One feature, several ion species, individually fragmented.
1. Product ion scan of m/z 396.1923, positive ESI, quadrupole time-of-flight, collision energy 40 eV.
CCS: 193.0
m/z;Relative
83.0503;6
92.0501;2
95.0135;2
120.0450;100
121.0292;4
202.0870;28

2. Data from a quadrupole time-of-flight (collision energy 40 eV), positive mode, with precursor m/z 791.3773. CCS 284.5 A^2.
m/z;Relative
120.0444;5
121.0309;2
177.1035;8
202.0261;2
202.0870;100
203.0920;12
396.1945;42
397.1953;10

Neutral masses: 395.1850 from 396.1923 as [M+H]+, 395.1850 from 791.3773 as [2M+H]+.
{"formula": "C22H25N3O4", "fragments": "from the [M+H]+ precursor, 202.0870 C12H12NO2+; 121.0292 C7H5O2+; 120.0450 C7H6NO+; 83.0503 C5H7O+", "smiles": "CC1CC1C(=O)Nc1ccc(C(=O)NC2CCN(C(=O)c3ccco3)CC2)cc1"}
